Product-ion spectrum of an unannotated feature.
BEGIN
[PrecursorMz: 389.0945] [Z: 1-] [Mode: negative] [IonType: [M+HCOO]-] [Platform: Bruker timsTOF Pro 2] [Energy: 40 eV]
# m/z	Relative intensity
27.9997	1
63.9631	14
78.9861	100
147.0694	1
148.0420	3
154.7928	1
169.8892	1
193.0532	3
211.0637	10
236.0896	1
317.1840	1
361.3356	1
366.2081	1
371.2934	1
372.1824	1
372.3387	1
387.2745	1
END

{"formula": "C15H21ClN2O3S", "smiles": "CS(=O)(=O)C1CCN(C(=O)NCCCc2ccc(Cl)cc2)C1"}
